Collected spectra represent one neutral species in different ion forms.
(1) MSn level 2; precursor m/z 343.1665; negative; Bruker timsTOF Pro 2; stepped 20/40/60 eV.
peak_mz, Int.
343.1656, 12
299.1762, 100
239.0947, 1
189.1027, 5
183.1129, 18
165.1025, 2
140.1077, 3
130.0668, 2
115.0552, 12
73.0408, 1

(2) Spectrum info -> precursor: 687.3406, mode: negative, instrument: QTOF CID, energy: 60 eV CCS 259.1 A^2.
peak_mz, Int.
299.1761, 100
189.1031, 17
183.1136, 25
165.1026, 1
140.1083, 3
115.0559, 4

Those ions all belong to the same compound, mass 344.1738 from 343.1665 as [M-H]-, 344.1739 from 687.3406 as [2M-H]-.
What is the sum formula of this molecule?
C19H24N2O4
Identify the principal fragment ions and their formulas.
from the [M-H]- precursor, 299.1762 C18H23N2O2-; 189.1027 C11H13N2O-; 183.1129 C9H15N2O2-; 115.0552 C9H7-
Annotation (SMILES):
O=C(CN1CCCCCCC1=O)NC1CC(C(=O)O)c2ccccc21
